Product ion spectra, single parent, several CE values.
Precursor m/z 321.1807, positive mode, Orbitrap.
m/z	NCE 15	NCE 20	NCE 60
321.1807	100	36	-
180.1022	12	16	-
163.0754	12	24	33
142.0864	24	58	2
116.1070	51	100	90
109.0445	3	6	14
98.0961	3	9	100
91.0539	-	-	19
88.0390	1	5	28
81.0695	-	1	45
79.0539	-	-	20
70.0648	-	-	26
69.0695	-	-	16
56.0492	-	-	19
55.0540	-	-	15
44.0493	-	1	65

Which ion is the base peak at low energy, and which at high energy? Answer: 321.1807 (C17H25N2O4+) and 98.0961 (C6H12N+), respectively.
{"adduct": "[M+H]+", "formula": "C17H24N2O4", "smiles": "O=C(NCCc1ccc2c(c1)OCCO2)N1CCCC(CO)C1"}
